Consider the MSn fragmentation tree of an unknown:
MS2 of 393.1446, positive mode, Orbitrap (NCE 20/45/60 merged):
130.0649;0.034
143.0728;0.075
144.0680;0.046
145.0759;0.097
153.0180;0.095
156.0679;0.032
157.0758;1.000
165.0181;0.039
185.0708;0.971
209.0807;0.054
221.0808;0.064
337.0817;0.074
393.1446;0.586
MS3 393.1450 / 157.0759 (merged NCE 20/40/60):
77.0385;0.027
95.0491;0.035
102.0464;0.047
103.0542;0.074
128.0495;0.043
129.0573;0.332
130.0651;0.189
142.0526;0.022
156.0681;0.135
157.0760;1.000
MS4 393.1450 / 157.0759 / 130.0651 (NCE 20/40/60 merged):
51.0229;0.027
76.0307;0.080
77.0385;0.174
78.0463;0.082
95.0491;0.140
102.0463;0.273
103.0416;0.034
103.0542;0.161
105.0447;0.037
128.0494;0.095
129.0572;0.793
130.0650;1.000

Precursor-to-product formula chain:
C22H21N2O5+, minus C12H12O5 gives C10H9N2+, minus CHN gives C9H8N+
- Which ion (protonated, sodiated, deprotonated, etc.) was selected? [M+H]+
- What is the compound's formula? C22H20N2O5
- Best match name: 2-[(5-hydroxy-2,2-dimethyl-4-oxo-3,4-dihydro-2H-chromen-7-yl)oxy]-N-(5-quinolinyl)acetamide
- Compound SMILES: CC1(C)CC(=O)c2c(O)cc(OCC(=O)Nc3cccc4ncccc34)cc2O1
